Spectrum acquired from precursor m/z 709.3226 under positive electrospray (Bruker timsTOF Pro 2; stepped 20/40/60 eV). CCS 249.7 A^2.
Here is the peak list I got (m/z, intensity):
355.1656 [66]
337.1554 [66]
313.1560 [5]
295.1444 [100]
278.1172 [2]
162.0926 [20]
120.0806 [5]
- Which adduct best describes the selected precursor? [2M+H]+
- Give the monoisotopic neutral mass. 354.1580
- Suggest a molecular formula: C20H22N2O4
- Write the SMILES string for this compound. CC(=O)Nc1cccc(C(C)NC(=O)CCc2ccc(C(=O)O)cc2)c1
- Library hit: 4-(2-{[1-(3-acetamidophenyl)ethyl]carbamoyl}ethyl)benzoic acid
